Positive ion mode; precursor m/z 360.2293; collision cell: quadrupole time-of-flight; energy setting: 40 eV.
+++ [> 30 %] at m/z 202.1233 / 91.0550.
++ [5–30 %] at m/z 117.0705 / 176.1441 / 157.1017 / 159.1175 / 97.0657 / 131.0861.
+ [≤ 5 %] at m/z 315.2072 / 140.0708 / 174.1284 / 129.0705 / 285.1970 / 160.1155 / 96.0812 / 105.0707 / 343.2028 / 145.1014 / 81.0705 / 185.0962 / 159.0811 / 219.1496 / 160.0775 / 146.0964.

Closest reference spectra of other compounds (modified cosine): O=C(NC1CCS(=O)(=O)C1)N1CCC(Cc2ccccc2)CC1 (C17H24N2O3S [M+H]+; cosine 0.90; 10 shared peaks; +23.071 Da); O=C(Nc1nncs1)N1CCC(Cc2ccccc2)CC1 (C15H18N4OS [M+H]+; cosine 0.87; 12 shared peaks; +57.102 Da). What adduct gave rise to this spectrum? [M+H]+. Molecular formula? C20H29N3O3. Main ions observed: 202.1233 C13H16NO+, 176.1441 C12H18N+, 157.1017 C12H13+, 117.0705 C9H9+, 91.0550 C7H7+. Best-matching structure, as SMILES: NC(=O)C1(CNC(=O)N2CCC(Cc3ccccc3)CC2)CCOCC1.
